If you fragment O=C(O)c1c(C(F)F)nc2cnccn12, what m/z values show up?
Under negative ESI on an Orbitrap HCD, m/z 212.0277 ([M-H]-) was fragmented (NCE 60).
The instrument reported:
Ion m/z	relative abundance	annotation
50.0032	1.00
74.0032	0.25
77.0141	0.03
88.0064	0.05
121.0205	0.04
128.0251	0.24	C7H2N3-
148.0314	0.74	C7H3FN3-
168.0376	0.07	C7H4F2N3-
